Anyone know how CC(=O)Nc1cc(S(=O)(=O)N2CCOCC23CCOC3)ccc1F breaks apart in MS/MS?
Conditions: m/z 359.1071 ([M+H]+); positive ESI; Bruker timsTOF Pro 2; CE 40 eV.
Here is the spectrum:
83.0499 | 999
152.0511 | 937
110.0406 | 662
216.0133 | 123
174.0025 | 122
124.0561 | 69
259.0550 | 53
111.0246 | 35
90.0345 | 31
98.0605 | 20
112.0761 | 20
